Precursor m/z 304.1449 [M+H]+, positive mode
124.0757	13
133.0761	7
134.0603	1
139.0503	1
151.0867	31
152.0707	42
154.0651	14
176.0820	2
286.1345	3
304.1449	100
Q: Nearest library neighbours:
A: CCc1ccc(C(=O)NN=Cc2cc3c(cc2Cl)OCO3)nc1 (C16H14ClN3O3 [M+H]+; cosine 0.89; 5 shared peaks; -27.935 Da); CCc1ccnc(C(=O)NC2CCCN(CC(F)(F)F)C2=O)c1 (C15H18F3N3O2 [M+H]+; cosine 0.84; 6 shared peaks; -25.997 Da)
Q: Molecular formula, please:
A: C19H17N3O
Q: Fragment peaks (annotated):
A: 154.0651 C11H8N+; 151.0867 C8H11N2O+; 133.0761 C8H9N2+
Q: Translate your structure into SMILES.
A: CCc1ccc(C(=O)NN=Cc2cccc3ccccc23)nc1
Q: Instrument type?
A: Orbitrap ID-X
Q: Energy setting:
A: 20% (normalized)
